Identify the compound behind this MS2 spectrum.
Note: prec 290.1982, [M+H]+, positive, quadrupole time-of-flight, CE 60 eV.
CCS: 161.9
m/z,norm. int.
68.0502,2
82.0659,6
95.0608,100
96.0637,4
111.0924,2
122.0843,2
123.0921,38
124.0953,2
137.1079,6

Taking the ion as [M+H]+, the neutral mass is 290.1982 - 1.0073 = 289.1909 Da.
There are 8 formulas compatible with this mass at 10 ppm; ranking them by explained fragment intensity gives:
C12H24FN5O2 -1.7 ppm, 91%
C15H23N5O +2.3 ppm, 91%
C13H28N3O2P -3.4 ppm, 91%
C12H27N5OS -9.4 ppm, 91%
Rather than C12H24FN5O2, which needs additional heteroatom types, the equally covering C15H23N5O is selected (+2.3 ppm, RDBE 7).
Annotated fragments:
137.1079 C8H13N2+, loss of C7H11N3O
123.0921 C7H11N2+, loss of C8H13N3O
95.0608 C5H7N2+, loss of C10H17N3O
82.0659 C5H8N+, loss of C10H16N4O
Likely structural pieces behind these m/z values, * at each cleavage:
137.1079 *CCc1c(C)nn(C)c1C
123.0921 *Cc1c(C)nn(C)c1C
95.0608 *Cc1cnn(C)c1
Pretty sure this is Cc1nn(C)c(C)c1CCC(=O)N(C)Cc1cnn(C)c1 - formula checks out as C15H23N5O.
